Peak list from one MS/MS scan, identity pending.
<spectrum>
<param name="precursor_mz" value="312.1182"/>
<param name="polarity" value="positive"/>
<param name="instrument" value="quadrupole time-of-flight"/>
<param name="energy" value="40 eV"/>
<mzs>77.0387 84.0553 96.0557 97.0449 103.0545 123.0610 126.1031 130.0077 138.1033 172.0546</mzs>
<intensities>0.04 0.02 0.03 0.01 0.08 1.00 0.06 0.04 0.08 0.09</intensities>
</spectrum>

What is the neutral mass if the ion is [M+H]+? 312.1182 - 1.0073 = 311.1109 Da.
Elemental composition C14H18FN3O2S (+1.8 ppm, RDBE 7), picked from 38 formulas within 10 ppm.
MS2 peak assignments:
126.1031 C6H12N3+, loss of C8H7FO2S
123.0610 C8H8F+, loss of C6H11N3O2S
103.0545 C8H7+, loss of C6H12FN3O2S
96.0557 C4H6N3+, loss of C10H13FO2S
77.0387 C6H5+, loss of C8H14FN3O2S; phenyl
Observed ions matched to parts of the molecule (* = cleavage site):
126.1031 *Nc1cc(CCC)[nH]n1
123.0610 *Cc1ccc(C)c(F)c1
103.0545 *Cc1ccc(C)c(*)c1
96.0557 *Cc1cc(N*)n[nH]1
So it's CCCc1cc(NS(=O)(=O)Cc2ccc(C)c(F)c2)n[nH]1, which fits C14H18FN3O2S.
Some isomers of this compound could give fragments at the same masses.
